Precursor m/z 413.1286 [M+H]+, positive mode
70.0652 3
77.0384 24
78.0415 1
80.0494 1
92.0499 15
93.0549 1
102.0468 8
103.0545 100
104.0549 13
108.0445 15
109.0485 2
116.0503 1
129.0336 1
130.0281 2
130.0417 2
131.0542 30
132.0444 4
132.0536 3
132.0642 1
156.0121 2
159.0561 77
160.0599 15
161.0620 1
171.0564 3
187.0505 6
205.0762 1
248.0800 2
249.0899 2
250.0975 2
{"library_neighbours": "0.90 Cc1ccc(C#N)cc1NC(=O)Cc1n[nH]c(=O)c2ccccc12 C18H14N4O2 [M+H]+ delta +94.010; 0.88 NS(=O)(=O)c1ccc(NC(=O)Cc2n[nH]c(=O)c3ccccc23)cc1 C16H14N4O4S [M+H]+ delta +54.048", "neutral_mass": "412.1205", "candidate_formulas": "C19H18FN6O2P (+0.1 ppm), C20H20N4O4S (+1.9 ppm), C13H28F3N2O3PS2 (-4.3 ppm), C16H22F2O10 (+7.8 ppm), C23H14F2N6 (-8.4 ppm); 207 CHNOPSFCl formulas within 10 ppm", "formula": "C20H20N4O4S", "precursor_ion": "C20H21N4O4S+", "smiles": "O=C(Cc1n[nH]c(=O)c2ccccc12)Nc1ccc(S(=O)(=O)N2CCCC2)cc1", "instrument": "Bruker timsTOF Pro 2", "collision_energy": "60 eV", "ccs": "202.1"}
